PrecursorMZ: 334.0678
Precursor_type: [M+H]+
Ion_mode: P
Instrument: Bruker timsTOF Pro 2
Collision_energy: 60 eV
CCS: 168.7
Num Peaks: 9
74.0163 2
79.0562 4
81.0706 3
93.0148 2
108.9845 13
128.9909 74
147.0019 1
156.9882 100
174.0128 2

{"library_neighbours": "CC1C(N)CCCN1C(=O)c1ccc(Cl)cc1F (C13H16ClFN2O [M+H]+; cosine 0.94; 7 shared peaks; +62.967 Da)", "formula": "C14H17ClFNO3S", "fragments": "128.9909 C6H3ClF+, 108.9845 C6H2Cl+", "smiles": "C1(S(C)(=O)=O)CCCC(NC(=O)c2ccc(F)cc2Cl)C1"}
